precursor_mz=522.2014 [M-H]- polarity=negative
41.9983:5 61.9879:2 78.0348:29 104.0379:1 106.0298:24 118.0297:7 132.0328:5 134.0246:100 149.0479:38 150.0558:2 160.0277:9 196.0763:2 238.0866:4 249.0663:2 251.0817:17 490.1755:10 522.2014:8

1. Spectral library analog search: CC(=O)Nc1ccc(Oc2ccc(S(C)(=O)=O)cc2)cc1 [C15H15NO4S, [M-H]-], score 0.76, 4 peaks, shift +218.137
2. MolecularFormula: C31H29N3O5
3. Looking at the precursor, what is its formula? C31H28N3O5-
4. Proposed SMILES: COc1ccc(C2Nc3cccc(O)c3C(=O)N2Cc2ccccc2)cc1COc1ccc(NC(C)=O)cc1
5. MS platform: Orbitrap ID-X, MSn scans merged into one pseudo-MS2
6. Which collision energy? NCE 20/30/40/60 merged
